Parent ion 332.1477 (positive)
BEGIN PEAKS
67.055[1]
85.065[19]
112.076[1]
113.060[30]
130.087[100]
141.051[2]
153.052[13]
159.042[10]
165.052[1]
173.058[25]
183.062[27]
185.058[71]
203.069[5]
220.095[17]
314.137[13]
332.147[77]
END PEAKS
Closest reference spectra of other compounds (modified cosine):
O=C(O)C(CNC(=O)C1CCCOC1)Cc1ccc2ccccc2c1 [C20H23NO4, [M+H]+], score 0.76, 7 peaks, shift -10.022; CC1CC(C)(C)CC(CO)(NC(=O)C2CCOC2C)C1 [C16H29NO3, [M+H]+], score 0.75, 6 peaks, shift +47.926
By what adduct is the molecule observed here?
[M+H]+
Molecular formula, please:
C16H20F3NO3
Which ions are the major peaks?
185.058 C10H8F3+, 183.062 C10H9F2O+, 173.058 C9H8F3+, 130.087 C6H12NO2+, 113.060 C6H9O2+
Detected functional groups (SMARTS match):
amide; alcohol; benzene ring; trifluoromethyl
Report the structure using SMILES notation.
O=C(NC(CCO)c1cccc(C(F)(F)F)c1)C1CCOCC1
MS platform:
Bruker timsTOF Pro 2
Energy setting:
20 eV
Collision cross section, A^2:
173.8
